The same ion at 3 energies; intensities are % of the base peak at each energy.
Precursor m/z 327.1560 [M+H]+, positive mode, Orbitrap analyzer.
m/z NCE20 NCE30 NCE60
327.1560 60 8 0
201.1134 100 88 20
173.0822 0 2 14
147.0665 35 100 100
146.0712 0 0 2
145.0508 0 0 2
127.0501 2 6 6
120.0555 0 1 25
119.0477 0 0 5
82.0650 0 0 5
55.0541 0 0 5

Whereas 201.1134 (C11H13N4+) is the most intense fragment under gentle conditions, 147.0665 (C7H7N4+) prevails under harsh ones.
Fragments	201.1134 C11H13N4+, 173.0822 C9H9N4+, 147.0665 C7H7N4+, 120.0555 C6H6N3+
Formula	C16H18N6O2
Name	2-[(1-{imidazo[1,2-b]pyridazin-6-yl}piperidin-4-yl)oxy]-5-methoxypyrimidine
Smiles	COc1cnc(OC2CCN(c3ccc4nccn4n3)CC2)nc1
